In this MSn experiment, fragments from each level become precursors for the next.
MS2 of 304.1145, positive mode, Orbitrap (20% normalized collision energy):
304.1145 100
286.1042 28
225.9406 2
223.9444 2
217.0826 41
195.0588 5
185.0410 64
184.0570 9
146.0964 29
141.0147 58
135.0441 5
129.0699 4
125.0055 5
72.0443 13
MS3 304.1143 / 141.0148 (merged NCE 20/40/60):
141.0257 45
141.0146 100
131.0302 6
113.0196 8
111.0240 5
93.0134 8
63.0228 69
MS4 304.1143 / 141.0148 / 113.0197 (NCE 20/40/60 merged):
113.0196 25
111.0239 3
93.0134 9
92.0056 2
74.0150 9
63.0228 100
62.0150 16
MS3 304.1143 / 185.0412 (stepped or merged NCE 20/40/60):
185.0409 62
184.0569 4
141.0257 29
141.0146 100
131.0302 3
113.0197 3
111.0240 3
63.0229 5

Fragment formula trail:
C17H16F2NO2+, minus C10H13NO gives C7H3F2O+, minus CO gives C6H3F2+
C17H16F2NO2+, minus C8H9N gives C9H7F2O2+
{"adduct": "[M+H]+", "formula": "C17H15F2NO2", "smiles": "O=C(c1c(F)cccc1F)N1CCOC(c2ccccc2)C1"}
